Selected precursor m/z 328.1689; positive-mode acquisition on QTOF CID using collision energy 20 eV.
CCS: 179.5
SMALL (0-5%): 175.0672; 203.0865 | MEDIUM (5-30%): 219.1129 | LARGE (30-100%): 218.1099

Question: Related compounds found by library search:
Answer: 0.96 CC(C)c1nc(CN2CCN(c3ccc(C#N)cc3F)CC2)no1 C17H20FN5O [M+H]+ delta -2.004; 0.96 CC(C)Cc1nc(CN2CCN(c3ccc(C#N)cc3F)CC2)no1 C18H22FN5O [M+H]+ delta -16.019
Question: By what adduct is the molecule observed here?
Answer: [M+H]+
Question: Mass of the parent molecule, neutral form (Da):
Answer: 327.1608
Question: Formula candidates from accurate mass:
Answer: C23H21NO (-2.1 ppm), C16H18FN7 (+2.6 ppm), C12H23F2N3O5 (+3.2 ppm), C11H25N3O8 (-7.8 ppm); 35 CHNOPSFCl formulas within 10 ppm
Question: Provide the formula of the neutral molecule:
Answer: C16H18FN7
Question: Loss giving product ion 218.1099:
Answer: C4H6N4
Question: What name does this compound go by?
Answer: 4-{4-[(1-cyclopropyl-1H-1,2,3,4-tetrazol-5-yl)methyl]piperazin-1-yl}-3-fluorobenzonitrile
Question: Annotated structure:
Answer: N#Cc1ccc(N2CCN(Cc3nnnn3C3CC3)CC2)c(F)c1
